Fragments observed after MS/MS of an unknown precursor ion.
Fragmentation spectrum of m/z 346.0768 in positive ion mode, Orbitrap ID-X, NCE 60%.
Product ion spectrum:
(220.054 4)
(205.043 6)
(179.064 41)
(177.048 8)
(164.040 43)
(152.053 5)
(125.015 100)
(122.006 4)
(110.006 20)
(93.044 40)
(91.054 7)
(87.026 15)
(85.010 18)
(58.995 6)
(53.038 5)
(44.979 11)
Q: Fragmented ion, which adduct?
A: [M+H]+
Q: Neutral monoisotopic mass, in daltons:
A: 345.0703
Q: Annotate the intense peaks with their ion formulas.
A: 205.043 C10H9N2OS+, 179.064 C9H11N2S+, 177.048 C9H9N2S+, 164.040 C8H8N2S+, 125.015 C7H6Cl+, 122.006 C6H4NS+, 110.006 C5H4NS+, 91.054 C7H7+
Q: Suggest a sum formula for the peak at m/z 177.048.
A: C9H9N2S+
Q: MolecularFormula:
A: C17H16ClN3OS
Q: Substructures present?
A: amide, benzene ring, thiazole, aryl chloride
Q: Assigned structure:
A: CCc1nc(-n2cccc2)sc1C(=O)NCc1ccccc1Cl
